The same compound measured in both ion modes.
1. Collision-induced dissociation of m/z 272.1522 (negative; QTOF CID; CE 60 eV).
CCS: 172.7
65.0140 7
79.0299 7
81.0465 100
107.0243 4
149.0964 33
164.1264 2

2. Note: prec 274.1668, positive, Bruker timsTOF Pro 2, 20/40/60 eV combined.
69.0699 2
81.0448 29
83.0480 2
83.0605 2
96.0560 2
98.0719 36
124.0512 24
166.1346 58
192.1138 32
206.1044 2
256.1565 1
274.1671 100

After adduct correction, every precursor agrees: 273.1595 from 272.1522 as [M-H]-, 273.1595 from 274.1668 as [M+H]+.
{"formula": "C14H19N5O", "fragments": "from the [M-H]- precursor, 107.0243 C5H3N2O-, 81.0465 C4H5N2-, 79.0299 C4H3N2-, 65.0140 C3HN2-", "smiles": "N(C(=O)Cc1ccn[nH]1)c1cc(C2CCCC2)nn1C"}
